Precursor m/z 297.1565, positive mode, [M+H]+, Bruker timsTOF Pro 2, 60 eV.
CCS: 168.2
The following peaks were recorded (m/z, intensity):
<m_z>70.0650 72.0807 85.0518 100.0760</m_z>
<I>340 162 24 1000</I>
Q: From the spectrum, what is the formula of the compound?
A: C13H20N4O4
Q: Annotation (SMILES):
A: c1(C)noc(COC2CN(C(=O)C3COCCN3C)C2)n1
Q: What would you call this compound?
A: 4-methyl-3-{3-[(3-methyl-1,2,4-oxadiazol-5-yl)methoxy]azetidine-1-carbonyl}morpholine
